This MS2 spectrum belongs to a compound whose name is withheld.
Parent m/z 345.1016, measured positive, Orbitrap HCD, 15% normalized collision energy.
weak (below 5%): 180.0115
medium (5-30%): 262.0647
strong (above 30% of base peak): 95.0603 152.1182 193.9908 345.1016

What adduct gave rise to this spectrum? [M+H]+
Monoisotopic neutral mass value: 344.0943
Molecular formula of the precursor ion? C16H17N4O3S+
What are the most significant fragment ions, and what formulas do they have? 193.9908 C8H4NO3S+; 180.0115 C8H6NO2S+; 152.1182 C8H14N3+; 95.0603 C5H7N2+
Any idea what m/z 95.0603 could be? C5H7N2+
Neutral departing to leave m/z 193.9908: C8H13N3
Molecular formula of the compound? C16H16N4O3S
How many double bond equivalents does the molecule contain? 11
Structural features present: carboxylic acid; amide; thiophene; pyrazole
Structure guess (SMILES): c12[nH]c(C(=O)N(Cc3ccnn3C)C3CC3)cc1scc2C(=O)O
